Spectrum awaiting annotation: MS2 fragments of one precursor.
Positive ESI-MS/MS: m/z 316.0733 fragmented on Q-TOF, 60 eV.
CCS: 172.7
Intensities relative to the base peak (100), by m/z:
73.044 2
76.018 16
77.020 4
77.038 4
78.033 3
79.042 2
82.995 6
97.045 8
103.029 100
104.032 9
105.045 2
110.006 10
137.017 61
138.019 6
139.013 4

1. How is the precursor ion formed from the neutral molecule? [M+H]+
2. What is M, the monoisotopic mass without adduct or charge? 315.0653
3. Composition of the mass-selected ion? C13H13F3N3OS+
4. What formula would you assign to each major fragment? 137.017 C6H5N2S+; 97.045 C6H6F+
5. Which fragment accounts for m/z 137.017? C6H5N2S+
6. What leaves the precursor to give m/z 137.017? C7H8F3NO
7. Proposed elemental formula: C13H12F3N3OS
8. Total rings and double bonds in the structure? 8
9. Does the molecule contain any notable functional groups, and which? amide; pyridine; thiazole; trifluoromethyl
10. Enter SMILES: CC(NC(=O)c1nc2cccnc2s1)(C1CC1)C(F)(F)F
11. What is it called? N-(2-cyclopropyl-1,1,1-trifluoropropan-2-yl)-[1,3]thiazolo[5,4-b]pyridine-2-carboxamide
